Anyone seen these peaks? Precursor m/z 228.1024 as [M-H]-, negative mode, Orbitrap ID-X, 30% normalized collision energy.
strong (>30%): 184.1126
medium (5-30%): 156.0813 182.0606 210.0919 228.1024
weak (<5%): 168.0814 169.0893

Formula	C14H15NO2
Smiles	O=C(O)CC1CCCc2c1[nH]c1ccccc21
